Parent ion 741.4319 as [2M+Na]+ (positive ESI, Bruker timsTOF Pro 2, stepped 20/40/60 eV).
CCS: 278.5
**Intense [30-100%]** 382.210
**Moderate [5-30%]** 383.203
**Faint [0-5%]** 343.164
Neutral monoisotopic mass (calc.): 359.2209. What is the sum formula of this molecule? C20H29N3O3. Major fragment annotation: 382.210 C20H29N3NaO3+. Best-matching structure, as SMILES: C1N(C(=O)c2cncc(OC)c2C)CC(NC(=O)C2CC(C)C2)C1(C)C.
